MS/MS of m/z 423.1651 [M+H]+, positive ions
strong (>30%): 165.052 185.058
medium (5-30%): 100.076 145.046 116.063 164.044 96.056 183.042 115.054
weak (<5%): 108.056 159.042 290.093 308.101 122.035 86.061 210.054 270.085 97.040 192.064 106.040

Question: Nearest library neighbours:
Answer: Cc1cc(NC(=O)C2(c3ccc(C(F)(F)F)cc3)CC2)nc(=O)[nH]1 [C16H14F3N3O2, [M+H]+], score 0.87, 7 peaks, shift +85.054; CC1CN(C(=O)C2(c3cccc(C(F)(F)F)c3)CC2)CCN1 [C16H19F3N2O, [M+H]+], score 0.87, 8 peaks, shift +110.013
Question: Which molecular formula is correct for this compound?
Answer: C20H21F3N4O3
Question: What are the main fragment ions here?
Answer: 185.058 C10H8F3+, 183.042 C10H6F3+, 115.054 C9H7+, 100.076 C5H10NO+, 96.056 C4H6N3+
Question: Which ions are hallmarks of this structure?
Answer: 100.076 = methylene-morpholinium
Question: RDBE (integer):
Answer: 11
Question: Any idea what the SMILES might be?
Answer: O=C(Cn1ccc(NC(=O)C2(c3cccc(C(F)(F)F)c3)CC2)n1)N1CCOCC1
Question: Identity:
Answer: N-{1-[2-(morpholin-4-yl)-2-oxoethyl]-1H-pyrazol-3-yl}-1-[3-(trifluoromethyl)phenyl]cyclopropane-1-carboxamide
Question: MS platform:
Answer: Bruker timsTOF Pro 2
Question: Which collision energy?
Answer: 60 eV
Question: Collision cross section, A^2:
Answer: 206.3
